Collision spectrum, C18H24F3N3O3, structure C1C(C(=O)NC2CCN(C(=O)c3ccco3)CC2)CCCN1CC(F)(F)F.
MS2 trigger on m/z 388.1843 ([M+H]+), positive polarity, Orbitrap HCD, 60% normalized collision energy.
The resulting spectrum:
55.0541(6) / 67.0540(7) / 95.0125(51) / 110.0210(8) / 112.0366(5) / 124.0386(7) / 126.0523(5) / 138.0523(21) / 166.0837(100) / 178.0862(12)
